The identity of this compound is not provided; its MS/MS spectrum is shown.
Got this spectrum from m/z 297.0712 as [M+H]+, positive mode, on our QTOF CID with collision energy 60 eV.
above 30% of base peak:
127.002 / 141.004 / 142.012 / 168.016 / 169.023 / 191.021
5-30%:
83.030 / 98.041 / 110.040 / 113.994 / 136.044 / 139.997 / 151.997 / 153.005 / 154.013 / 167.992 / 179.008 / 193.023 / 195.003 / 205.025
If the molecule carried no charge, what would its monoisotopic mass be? 296.0631
Assign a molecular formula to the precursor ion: C13H14FN2O3S+
Top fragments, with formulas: 205.025 C10H6FN2S+; 193.023 C9H6FN2S+; 191.021 C10H6FNS+; 179.008 C8H4FN2S+; 169.023 C7H6FN2S+; 168.016 C7H5FN2S+; 154.013 C7H5FNS+; 151.997 C7H3FNS+
The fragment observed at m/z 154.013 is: C7H5FNS+
What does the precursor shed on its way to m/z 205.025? C3H8O3
Give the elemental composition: C13H13FN2O3S
Rings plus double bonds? 8
Anyone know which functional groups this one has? carboxylic acid; alcohol; benzene ring; thiazole; aryl fluoride
Give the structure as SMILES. O=C(O)C1CC(O)C(Nc2nc3cccc(F)c3s2)C1
